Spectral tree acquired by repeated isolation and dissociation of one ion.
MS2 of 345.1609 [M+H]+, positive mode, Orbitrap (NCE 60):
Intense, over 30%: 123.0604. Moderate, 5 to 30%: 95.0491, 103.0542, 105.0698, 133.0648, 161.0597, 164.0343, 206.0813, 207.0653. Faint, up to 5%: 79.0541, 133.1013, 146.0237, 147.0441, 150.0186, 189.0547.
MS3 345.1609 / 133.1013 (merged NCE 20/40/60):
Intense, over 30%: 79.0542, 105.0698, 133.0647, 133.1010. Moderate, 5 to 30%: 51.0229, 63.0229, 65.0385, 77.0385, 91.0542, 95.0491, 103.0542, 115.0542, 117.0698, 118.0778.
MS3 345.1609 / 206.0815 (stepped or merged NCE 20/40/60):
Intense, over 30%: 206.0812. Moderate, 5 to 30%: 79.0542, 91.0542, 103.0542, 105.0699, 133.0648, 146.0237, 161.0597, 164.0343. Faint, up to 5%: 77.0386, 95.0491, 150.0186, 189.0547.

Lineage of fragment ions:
C19H22FN2O3+, minus C8H10FN gives C11H12NO3+
FORMULA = C19H21FN2O3
SMILES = Cc1ccc(CNC(=O)c2coc3c2C(=O)NCC(C)(C)C3)cc1F
